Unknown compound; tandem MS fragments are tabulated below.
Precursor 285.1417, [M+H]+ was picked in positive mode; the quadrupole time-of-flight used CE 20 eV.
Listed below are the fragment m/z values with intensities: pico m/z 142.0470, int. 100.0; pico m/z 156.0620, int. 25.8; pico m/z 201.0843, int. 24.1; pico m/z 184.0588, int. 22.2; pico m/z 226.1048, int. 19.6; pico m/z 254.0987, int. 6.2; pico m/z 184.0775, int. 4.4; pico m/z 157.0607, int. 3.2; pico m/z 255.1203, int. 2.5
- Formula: C14H18F2N2O2
- Groups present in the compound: amide, benzene ring, aryl fluoride
- Enter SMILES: CCCCC(=O)NC(C(=O)NC)c1ccc(F)c(F)c1
